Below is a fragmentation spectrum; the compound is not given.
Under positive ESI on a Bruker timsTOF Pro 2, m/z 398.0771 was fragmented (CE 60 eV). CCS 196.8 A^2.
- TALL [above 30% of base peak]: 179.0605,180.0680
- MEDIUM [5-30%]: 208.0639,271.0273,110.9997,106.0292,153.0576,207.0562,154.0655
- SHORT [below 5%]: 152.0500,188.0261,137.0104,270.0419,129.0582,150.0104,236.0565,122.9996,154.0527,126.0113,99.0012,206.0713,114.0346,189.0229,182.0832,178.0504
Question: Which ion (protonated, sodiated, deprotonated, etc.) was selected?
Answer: [M+H]+
Question: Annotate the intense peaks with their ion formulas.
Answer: 271.0273 C14H8ClN2O2+; 207.0562 C13H7N2O+; 180.0680 C12H8N2+; 179.0605 C12H7N2+; 110.9997 C6H4Cl+
Question: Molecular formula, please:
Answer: C17H12ClN7O3
Question: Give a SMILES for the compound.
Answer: NC(=O)c1[nH]nnc1NC(=O)c1cc(-c2ccco2)n(-c2cccc(Cl)c2)n1
Question: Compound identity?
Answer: 4-[1-(3-chlorophenyl)-5-(furan-2-yl)-1H-pyrazole-3-amido]-1H-1,2,3-triazole-5-carboxamide
